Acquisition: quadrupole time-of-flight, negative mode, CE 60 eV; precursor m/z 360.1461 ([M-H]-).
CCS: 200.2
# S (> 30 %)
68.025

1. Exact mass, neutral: 361.1539
2. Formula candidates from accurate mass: C12H29ClN3O5P (+0.1 ppm), C20H19N5O2 (-1.4 ppm), C12H21ClFN9O (-2.2 ppm), C12H20FN7O5 (+6.6 ppm); 65 CHNOPSFCl formulas within 10 ppm
3. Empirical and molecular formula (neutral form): C20H19N5O2
4. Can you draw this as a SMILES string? O=C(NC1CC(=O)N(c2ccccc2)C1)c1ccccc1Cn1cncn1
